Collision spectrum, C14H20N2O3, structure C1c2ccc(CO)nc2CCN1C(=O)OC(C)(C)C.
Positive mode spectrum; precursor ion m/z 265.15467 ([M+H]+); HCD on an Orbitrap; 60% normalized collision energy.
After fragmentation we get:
ProductMz|rel_int|annotation
94.06502|11|C6H8N+
106.06505|16|C7H8N+
120.08068|47|C8H10N+
132.06813|11|C8H8N2+
145.07596|12|C9H9N2+
147.09161|100|C9H11N2+
163.08668|17|C9H11N2O+
191.08153|30|C10H11N2O2+
